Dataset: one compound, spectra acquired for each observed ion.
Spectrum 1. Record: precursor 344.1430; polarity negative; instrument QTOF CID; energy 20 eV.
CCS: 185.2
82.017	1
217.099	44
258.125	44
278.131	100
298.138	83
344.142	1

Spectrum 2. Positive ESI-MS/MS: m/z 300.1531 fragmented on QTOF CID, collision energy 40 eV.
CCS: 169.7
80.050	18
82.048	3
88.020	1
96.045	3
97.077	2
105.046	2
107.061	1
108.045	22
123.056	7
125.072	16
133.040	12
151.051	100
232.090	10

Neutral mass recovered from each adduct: 299.1448 from 344.1430 as [M+HCOO]-; 299.1458 from 300.1531 as [M+H]+.
Q: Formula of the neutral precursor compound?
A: C14H19F2N3O2
Q: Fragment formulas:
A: from the [M+H]+ precursor, 232.090 C9H12F2N3O2+, 151.051 C7H7N2O2+
Q: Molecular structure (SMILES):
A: O=C(NCc1ccnc(OC2CCCC2)c1)NCC(F)F
